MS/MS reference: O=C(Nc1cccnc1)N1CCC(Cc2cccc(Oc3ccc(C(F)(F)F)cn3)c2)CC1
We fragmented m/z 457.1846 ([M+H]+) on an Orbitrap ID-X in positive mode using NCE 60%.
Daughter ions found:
82.065 [0.087] <C5H8N+>; 121.040 [1.000] <C6H5N2O+>; 252.064 [0.081] <C13H9F3NO+>; 278.080 [0.035]
